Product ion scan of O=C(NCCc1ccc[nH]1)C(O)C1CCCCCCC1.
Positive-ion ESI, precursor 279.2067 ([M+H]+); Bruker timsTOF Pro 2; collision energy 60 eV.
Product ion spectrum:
m/z;int;label
94.066;100;C6H8N+
93.058;17;C6H7N+
92.049;3;C6H6N+
82.066;3;C5H8N+
81.070;5;C6H9+
79.055;4;C6H7+
78.034;7;C5H4N+
77.039;13;C6H5+
67.054;8;C5H7+
65.038;2;C5H5+
Ion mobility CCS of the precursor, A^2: 169.9
